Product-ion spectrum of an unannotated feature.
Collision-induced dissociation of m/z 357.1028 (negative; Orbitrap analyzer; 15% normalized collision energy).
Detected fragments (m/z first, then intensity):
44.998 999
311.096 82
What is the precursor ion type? [M+HCOO]-. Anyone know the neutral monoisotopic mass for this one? 312.1045. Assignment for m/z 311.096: C16H15N4OS-. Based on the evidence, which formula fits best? C16H16N4OS. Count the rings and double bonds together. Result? 11. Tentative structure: Cn1cc(-c2cncc(CNC(=O)Cc3ccsc3)c2)cn1.
